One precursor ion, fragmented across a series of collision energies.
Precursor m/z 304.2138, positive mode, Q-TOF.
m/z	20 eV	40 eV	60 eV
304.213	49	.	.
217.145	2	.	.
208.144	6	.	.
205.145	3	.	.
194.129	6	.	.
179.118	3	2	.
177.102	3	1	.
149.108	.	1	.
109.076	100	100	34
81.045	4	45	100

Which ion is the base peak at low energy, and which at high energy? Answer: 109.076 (C6H9N2+) and 81.045 (C4H5N2+), respectively.
{"adduct": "[M+H]+", "fragments": "109.076 C6H9N2+; 81.045 C4H5N2+", "formula": "C16H25N5O", "smiles": "CCn1cc(CNC2CCCOC2c2nccn2CC)cn1", "name": "(2S,3S)-2-(1-ethyl-1H-imidazol-2-yl)-N-[(1-ethyl-1H-pyrazol-4-yl)methyl]oxan-3-amine"}
